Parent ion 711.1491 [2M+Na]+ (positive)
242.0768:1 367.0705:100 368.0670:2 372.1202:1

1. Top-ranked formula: C15H15F3N2O2S
2. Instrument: Bruker timsTOF Pro 2
3. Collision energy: stepped 20/40/60 eV
4. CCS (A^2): 252.1
